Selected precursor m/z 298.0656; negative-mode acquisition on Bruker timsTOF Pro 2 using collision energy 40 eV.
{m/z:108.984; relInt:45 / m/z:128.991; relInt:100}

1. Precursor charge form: [M-H]-
2. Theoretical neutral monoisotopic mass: 299.0724
3. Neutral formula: C14H15ClFNO3
4. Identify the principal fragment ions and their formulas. 128.991 C6H3ClF-, 108.984 C6H2Cl-
5. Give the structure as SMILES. CC(C(=O)O)C1CCCN1C(=O)c1ccc(Cl)c(F)c1
